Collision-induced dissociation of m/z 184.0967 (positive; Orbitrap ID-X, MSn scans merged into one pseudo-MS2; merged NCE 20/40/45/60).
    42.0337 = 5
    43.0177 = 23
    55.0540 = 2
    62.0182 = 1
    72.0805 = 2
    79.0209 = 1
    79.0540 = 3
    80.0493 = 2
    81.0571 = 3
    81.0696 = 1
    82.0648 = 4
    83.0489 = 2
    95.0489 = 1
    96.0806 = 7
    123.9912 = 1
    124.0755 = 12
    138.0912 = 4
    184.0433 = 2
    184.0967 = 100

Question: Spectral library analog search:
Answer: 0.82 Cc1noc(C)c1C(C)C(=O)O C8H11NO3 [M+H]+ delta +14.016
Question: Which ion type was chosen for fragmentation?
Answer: [M+H]+
Question: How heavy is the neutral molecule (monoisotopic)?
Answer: 183.0895
Question: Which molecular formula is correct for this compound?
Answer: C9H13NO3
Question: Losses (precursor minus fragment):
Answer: CH2O2 (formic acid (or H2O + CO)) to 138.0912
Question: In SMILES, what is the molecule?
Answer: Cc1noc(C)c1C(C)(C)C(=O)O
Question: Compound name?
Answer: 2-(dimethyl-1,2-oxazol-4-yl)-2-methylpropanoic acid
